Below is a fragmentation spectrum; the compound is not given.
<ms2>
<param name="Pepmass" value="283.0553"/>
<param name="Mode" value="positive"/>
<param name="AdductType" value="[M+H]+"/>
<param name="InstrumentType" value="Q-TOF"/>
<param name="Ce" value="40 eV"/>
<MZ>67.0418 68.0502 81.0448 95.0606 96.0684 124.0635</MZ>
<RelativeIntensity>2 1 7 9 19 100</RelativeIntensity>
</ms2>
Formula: C12H11FN2O3S
Smiles: Cn1cccc(NS(=O)(=O)c2ccc(F)cc2)c1=O
